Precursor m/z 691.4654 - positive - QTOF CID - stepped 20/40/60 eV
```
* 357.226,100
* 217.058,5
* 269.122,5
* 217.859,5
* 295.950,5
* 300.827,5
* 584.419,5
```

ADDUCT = [2M+Na]+
FORMULA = C18H30N4O2
FRAGMENTS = 357.226 C18H30N4NaO2+
